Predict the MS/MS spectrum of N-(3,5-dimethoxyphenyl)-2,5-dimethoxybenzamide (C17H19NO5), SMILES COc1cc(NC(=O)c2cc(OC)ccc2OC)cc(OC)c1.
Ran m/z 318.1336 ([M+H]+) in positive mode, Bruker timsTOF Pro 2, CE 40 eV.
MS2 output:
Mass | relative abundance
77.0386 | 13
79.0543 | 3
92.0255 | 3
94.0414 | 4
107.0127 | 2
107.0493 | 17
109.0650 | 8
122.0367 | 15
150.0317 | 13
165.0553 | 100
Ion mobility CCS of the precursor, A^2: 176.6
